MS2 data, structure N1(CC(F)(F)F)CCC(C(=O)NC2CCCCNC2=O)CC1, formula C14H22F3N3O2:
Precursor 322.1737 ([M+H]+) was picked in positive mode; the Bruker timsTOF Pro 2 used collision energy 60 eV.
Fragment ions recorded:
dominant at m/z 176.069 166.084 138.053 112.037 110.022 107.073 106.065 93.058 84.081.
intermediate at m/z 194.080 156.063 150.053 124.037 92.031 83.011 82.065.
CCS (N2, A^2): 170.9
